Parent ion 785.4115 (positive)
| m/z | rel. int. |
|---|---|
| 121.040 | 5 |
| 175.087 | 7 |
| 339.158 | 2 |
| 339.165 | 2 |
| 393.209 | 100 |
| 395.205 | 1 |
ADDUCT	[2M+H]+
FORMULA	C23H25FN4O
PRECURSOR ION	C46H51F2N8O2+
INSTRUMENT	Bruker timsTOF Pro 2
COLLISION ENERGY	stepped 20/40/60 eV
CCS	289.1
